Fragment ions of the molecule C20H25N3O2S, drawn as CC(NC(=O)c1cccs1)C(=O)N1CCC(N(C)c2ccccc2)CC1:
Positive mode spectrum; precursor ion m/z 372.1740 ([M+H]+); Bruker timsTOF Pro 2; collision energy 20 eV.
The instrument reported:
s over 30%: 84.0809 [C5H10N+] 191.1550 [C12H19N2+] 372.1748 [C20H26N3O2S+]. m 5 to 30%: 108.0809 [C7H10N+] 154.0325 [C7H8NOS+] 182.0275 [C8H8NO2S+]. w up to 5%: 110.9903 [C5H3OS+].
